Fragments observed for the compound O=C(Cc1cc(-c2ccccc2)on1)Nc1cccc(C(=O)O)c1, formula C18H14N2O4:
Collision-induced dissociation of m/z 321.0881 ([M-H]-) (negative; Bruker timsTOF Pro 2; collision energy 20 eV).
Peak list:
103.0556 4
130.0418 6
130.0658 5 C9H8N-
131.0509 6
144.0448 3 C9H6NO-
157.0531 10 C10H7NO-
158.0607 93 C10H8NO-
162.0194 9 C8H4NO3-
184.0397 2 C11H6NO2-
233.1083 8 C16H13N2-
277.0988 50 C17H13N2O2-
321.0882 100 C18H13N2O4-
